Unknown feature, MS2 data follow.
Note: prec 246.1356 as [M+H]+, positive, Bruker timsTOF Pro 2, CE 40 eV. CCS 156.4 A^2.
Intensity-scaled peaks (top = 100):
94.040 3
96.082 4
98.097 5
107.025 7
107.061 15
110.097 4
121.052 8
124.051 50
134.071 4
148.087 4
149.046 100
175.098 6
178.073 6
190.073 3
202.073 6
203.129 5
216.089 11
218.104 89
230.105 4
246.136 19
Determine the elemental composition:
C12H15N5O
What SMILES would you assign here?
Cn1ncc2c(=O)[nH]c(N3CCCC4CC43)nc21
